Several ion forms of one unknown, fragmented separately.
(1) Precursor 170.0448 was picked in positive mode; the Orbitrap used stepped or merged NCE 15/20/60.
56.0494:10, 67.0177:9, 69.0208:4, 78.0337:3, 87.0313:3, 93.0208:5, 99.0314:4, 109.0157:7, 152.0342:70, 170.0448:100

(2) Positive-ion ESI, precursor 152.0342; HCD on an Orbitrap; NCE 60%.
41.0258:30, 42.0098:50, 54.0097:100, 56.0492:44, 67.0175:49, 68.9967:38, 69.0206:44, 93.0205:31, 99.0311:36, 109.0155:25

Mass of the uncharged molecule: 169.0375 from 170.0448 as [M+H]+; 169.0375 from 152.0342 as [M+H-H2O]+.
Q: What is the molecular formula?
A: C7H7NO4
Q: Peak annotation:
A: from the [M+H]+ precursor, 152.0342 C7H6NO3+, 109.0157 C5H3NO2+, 93.0208 C5H3NO+, 78.0337 C5H4N+
Q: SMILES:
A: O(C)c1cc[nH]c(=O)c1C(=O)O
